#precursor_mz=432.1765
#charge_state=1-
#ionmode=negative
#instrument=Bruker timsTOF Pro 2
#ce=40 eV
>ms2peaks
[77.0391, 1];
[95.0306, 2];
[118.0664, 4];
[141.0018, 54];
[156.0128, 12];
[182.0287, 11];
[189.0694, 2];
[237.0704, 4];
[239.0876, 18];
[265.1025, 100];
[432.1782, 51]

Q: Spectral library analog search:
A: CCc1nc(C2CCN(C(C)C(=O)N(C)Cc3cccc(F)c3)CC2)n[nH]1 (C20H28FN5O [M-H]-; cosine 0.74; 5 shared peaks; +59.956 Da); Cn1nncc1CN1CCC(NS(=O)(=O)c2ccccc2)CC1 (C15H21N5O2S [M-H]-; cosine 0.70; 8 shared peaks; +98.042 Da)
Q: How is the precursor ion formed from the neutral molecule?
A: [M-H]-
Q: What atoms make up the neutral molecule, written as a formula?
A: C22H28FN3O3S
Q: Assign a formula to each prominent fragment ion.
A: 237.0704 C11H13N2O2S-; 156.0128 C6H6NO2S-; 141.0018 C6H5O2S-; 118.0664 C8H8N-
Q: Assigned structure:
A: CC(C(=O)N(C)Cc1cccc(F)c1)N1CCC(NS(=O)(=O)c2ccccc2)CC1
Q: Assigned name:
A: 2-(4-benzenesulfonamidopiperidin-1-yl)-N-[(3-fluorophenyl)methyl]-N-methylpropanamide
